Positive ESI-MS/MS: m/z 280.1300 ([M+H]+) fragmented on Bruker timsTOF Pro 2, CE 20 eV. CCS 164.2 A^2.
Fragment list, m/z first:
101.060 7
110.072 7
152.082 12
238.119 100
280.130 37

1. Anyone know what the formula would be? C13H17N3O4
2. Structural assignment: N(C(C)=O)c1ncccc1NC(=O)C1OCCOC1C
